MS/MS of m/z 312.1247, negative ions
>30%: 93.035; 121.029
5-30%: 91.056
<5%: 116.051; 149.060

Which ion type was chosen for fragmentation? [M-H]-
Which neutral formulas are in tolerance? C18H19NO4 (+1.8 ppm), C19H15N5 (-2.5 ppm), C8H21Cl2N9 (+7.3 ppm), C12H24ClNO6 (+8.8 ppm); 37 CHNOPSFCl formulas within 10 ppm
What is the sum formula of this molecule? C18H19NO4
MS2 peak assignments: 121.029 C7H5O2-; 93.035 C6H5O-; 91.056 C7H7-
RDBE: 10
Best-matching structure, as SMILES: CN(Cc1ccc2c(c1)OCCO2)Cc1ccccc1C(=O)O
Instrument: Bruker timsTOF Pro 2
CE: 60 eV
Collision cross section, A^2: 182.1
